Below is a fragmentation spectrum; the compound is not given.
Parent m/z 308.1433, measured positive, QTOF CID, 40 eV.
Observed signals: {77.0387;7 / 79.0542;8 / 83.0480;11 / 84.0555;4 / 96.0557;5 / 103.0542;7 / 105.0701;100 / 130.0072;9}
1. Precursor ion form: [M+H]+
2. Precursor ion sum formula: C15H22N3O2S+
3. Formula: C15H21N3O2S
4. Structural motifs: aniline nitrogen, sulfonamide, benzene ring, pyrazole
5. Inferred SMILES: CC(C)Cn1nccc1NS(=O)(=O)CCc1ccccc1
